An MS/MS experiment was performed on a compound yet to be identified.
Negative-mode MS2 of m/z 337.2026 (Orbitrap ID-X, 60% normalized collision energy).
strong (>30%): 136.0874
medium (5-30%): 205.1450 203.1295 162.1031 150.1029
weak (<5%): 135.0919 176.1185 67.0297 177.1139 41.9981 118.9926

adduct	[M-H]-
precursor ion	C20H25N4O-
diagnostic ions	41.9981 = cyanate
formula	C20H26N4O
smiles	CC(C)c1nccc(NC2CCN(C(=O)CCc3ccccc3)C2)n1
